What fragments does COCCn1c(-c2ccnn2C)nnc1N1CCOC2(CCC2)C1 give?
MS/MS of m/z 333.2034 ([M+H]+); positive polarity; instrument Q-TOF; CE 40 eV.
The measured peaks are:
intense (30-100%): [191.105 [C8H11N6+] 247.131 [C11H15N6O+] 275.163 [C13H19N6O+] 333.204 [C16H25N6O2+]]
moderate (5-30%): [217.120 [C10H13N6+] 231.136 [C11H15N6+] 249.147 [C11H17N6O+] 305.173 [C14H21N6O2+]]
